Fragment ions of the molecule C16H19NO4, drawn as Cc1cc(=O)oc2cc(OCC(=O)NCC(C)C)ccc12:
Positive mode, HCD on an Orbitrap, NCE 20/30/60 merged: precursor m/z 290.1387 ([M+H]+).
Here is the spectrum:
- Small (0-5%): 57.0697 [C4H9+]; 72.0806 [C4H10N+]; 79.0538; 93.0695; 163.0752 [C10H11O2+]
- Medium (5-30%): 86.0962 [C5H12N+]; 103.0539 [C8H7+]; 105.0695; 114.0911 [C6H12NO+]; 121.0645
- Large (30-100%): 177.0545 [C10H9O3+]; 290.1384 [C16H20NO4+]
